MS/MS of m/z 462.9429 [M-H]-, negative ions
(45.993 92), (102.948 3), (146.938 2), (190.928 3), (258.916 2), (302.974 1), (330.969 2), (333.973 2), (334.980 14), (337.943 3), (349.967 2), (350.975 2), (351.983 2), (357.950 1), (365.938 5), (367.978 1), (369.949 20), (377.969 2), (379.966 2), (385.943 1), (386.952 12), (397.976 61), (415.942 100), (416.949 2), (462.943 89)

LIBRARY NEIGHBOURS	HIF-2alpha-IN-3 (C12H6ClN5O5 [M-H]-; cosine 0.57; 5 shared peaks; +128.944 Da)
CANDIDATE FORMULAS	C21H6FN2O4PS2 (+2.4 ppm), C13H4Cl2F6N4O4 (-2.6 ppm), C20H8ClF2O5PS (+3.3 ppm); 162 CHNOPSFCl formulas within 5 ppm
FORMULA	C13H4Cl2F6N4O4
FRAGMENTS	415.942 C13H2Cl2F6N3O2-, 397.976 C13H3ClF6N3O3-, 45.993 NO2-
CLASS	Trifluoromethylbenzenes
SMILES	O=[N+]([O-])c1cc(C(F)(F)F)c(Cl)c([N+](=O)[O-])c1Nc1ncc(C(F)(F)F)cc1Cl
NAME	Fluazinam
INSTRUMENT	Orbitrap ID-X
COLLISION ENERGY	stepped or merged NCE 20/30/60
